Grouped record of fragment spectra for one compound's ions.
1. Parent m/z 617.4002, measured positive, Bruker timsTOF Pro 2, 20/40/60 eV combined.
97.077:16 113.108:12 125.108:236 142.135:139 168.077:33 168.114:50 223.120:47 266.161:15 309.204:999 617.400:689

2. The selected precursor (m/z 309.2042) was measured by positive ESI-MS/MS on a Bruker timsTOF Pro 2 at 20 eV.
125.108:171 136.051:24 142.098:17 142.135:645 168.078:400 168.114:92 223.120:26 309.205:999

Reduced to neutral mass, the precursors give 308.1965 from 617.4002 as [2M+H]+; 308.1969 from 309.2042 as [M+H]+.
Which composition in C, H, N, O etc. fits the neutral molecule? C14H24N6O2. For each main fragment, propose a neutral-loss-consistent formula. from the [2M+H]+ precursor, 309.204 C14H25N6O2+, 223.120 C10H15N4O2+, 168.114 C8H14N3O+, 142.135 C7H16N3+, 125.108 C7H13N2+. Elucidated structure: COCCn1cc(NC(=O)NCC2CN3CCN2CC3)cn1.
